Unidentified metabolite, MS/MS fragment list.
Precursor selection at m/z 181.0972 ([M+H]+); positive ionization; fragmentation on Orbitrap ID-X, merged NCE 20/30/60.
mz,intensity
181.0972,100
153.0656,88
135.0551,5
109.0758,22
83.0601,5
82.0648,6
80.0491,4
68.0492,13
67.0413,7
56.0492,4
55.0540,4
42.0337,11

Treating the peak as [M+H]+ leaves a neutral of 181.0972 - 1.0073 = 180.0899 Da.
C9H12N2O2 is the only composition matching at 5 ppm (delta +0.3 ppm, RDBE 5).
So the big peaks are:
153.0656 C7H9N2O2+, loss of ethylene (C2H4)
135.0551 C7H7N2O+, loss of C2H6O
109.0758 C6H9N2+, loss of C3H4O2
83.0601 C4H7N2+, loss of C5H6O2
55.0540 C4H7+, loss of C5H6N2O2
Structural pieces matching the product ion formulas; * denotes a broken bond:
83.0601 *c1cnn(C)c1*
55.0540 *C1CCC1
Identified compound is 5-Cyclobutyl-1-methyl-1H-pyrazole-4-carboxylic acid; C9H12N2O2; Cn1ncc(C(=O)O)c1C1CCC1
